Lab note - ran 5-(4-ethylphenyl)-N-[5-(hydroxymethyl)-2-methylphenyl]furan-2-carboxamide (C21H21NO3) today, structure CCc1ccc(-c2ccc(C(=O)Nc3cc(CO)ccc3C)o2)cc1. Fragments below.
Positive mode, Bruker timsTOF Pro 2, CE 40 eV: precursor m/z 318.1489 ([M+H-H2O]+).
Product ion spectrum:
**small (below 5%)** 133.066; 79.054
**medium (5-30%)** 128.062; 146.060
**large (above 30% of base peak)** 143.086; 199.076
CCS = 182.3
